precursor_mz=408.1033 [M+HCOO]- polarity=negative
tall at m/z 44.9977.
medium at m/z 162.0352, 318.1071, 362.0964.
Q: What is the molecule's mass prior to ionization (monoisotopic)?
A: 363.1053
Q: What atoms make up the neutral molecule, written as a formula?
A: C17H18FN3O3S
Q: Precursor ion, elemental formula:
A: C18H19FN3O5S-
Q: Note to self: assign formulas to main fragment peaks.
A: 362.0964 C17H17FN3O3S-; 318.1071 C16H17FN3OS-; 44.9977 CHO2-
Q: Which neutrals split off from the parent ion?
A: CH2O2 (formic acid from the adduct) to 362.0964
Q: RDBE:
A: 10
Q: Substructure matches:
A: carboxylic acid; tertiary amine; aniline nitrogen; thioether; benzene ring; pyridine; piperazine
Q: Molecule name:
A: Rufloxacin
Q: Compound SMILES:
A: CN1CCN(c2c(F)cc3c(=O)c(C(=O)O)cn4c3c2SCC4)CC1
Q: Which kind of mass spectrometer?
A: Orbitrap ID-X
Q: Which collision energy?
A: stepped or merged NCE 15/20/60
